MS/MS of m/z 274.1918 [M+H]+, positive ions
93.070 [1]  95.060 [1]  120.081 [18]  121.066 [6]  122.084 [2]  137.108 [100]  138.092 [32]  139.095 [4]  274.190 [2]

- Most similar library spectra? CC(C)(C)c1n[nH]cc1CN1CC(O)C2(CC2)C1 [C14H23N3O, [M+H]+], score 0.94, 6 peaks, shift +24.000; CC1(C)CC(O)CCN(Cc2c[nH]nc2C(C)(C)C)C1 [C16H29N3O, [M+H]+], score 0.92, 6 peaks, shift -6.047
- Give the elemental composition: C16H23N3O
- Proposed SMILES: CC(C)(C)c1n[nH]cc1CNCc1ccccc1CO
- Instrument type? Bruker timsTOF Pro 2
- CE: 20 eV
- Collision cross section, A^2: 168.3
